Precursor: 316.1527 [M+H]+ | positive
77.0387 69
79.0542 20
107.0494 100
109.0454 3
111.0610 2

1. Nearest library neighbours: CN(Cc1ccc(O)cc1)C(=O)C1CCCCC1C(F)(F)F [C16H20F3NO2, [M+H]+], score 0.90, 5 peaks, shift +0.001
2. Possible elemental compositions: C13H21F4NO3 (-1.1 ppm), C16H20F3NO2 (+2.6 ppm), C9H17F4N7O (+7.5 ppm); 36 CHNOPSFCl formulas within 10 ppm
3. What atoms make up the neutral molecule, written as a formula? C16H20F3NO2
4. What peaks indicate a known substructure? 77.0387 = phenyl
5. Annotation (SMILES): CN(Cc1cccc(O)c1)C(=O)C1CCCCC1C(F)(F)F
6. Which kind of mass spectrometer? Bruker timsTOF Pro 2
7. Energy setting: 60 eV
8. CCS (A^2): 165.8
